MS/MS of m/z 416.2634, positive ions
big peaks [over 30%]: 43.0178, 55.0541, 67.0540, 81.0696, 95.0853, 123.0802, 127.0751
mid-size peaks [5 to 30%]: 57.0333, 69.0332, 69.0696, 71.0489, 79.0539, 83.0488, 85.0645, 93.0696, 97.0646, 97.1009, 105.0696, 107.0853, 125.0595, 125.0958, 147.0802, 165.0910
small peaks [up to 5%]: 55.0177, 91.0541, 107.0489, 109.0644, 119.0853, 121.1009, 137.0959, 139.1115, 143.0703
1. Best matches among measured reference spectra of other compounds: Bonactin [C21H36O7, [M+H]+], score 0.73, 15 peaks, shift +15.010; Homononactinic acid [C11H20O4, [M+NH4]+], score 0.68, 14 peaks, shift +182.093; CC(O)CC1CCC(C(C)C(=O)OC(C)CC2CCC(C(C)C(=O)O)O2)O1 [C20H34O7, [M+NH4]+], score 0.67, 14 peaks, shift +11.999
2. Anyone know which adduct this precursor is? [M+NH4]+
3. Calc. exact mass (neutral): 398.2305
4. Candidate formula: C21H34O7
5. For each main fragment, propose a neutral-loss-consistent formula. 127.0751 C7H11O2+; 123.0802 C8H11O+; 95.0853 C7H11+; 81.0696 C6H9+; 43.0178 C2H3O+
6. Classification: Carboxylic acids and derivatives / Dicarboxylic acids and derivatives
7. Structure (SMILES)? C(C(CC)OC(=O)C(C)C1CCC(CC(C)=O)O1)C1CCC(C(C)C(=O)O)O1
8. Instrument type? Orbitrap ID-X
9. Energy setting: NCE 60%
